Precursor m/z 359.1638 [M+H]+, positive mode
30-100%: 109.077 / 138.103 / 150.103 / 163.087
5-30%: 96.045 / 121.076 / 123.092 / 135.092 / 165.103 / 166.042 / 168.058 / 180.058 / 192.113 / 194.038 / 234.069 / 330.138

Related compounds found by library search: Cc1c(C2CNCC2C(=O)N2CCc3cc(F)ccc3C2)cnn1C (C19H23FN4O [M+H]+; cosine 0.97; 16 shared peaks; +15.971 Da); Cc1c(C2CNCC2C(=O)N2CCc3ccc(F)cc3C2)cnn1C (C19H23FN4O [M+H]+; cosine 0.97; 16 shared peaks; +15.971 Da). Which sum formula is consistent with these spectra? C19H23ClN4O. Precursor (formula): C19H24ClN4O+. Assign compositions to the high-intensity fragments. 163.087 C9H11N2O+; 150.103 C8H12N3+; 109.077 C6H9N2+. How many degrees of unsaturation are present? 10. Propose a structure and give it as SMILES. Cc1c(C2CNCC2C(=O)N2CCc3cc(Cl)ccc3C2)cnn1C. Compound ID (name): 6-chloro-2-[(3R,4S)-4-(1,5-dimethyl-1H-pyrazol-4-yl)pyrrolidine-3-carbonyl]-1,2,3,4-tetrahydroisoquinoline. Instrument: Bruker timsTOF Pro 2. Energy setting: 40 eV. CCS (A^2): 191.1.
